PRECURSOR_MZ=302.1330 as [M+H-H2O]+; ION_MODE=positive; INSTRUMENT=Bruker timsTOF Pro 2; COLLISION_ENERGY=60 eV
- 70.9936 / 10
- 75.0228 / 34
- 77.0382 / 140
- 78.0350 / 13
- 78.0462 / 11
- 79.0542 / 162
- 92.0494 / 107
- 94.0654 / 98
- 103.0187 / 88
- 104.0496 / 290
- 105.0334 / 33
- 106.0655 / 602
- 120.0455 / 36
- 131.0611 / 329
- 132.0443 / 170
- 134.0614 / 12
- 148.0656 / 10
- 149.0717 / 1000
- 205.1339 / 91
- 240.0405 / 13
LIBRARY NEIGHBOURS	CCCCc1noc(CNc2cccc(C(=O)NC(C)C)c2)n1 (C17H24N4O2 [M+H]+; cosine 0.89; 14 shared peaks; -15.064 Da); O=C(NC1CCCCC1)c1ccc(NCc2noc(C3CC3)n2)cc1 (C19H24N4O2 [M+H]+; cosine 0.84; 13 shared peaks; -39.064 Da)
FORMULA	C16H21N3O2S
FRAGMENTS	149.0717 C8H9N2O+, 132.0443 C8H6NO+, 131.0611 C8H7N2+, 106.0655 C7H8N+, 104.0496 C7H6N+
GROUPS	amide; alcohol; aniline nitrogen; benzene ring; thiazole
SMILES	CC(C)(C)NC(=O)c1cccc(NCc2nc(CO)cs2)c1
